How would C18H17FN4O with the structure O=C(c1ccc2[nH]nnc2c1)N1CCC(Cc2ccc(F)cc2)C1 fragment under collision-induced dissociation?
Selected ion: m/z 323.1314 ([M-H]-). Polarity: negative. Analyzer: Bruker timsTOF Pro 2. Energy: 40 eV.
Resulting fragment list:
89.0276=11 90.0355=9[C6H4N-] 129.0452=2 145.0407=22 159.0560=3 173.0470=14[C8H5N4O-] 185.0723=25 213.0786=20[C11H9N4O-] 295.1256=19 323.1324=100[C18H16FN4O-]
Collision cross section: 181.6
